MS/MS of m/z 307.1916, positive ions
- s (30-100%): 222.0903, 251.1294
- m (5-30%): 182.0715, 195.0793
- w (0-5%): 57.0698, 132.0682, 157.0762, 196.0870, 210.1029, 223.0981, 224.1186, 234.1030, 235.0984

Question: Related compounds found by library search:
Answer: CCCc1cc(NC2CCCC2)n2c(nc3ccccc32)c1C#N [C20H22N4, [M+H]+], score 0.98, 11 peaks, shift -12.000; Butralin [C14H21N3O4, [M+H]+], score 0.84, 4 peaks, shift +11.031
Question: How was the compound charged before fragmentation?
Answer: [M+H]+
Question: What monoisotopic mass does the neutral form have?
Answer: 306.1844
Question: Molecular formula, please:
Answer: C19H22N4
Question: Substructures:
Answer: nitrile, benzene ring, pyridine, imidazole
Question: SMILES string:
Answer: CCCc1cc(NC(C)CC)n2c(nc3ccccc32)c1C#N
Question: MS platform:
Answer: Orbitrap ID-X
Question: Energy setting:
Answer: NCE 60%
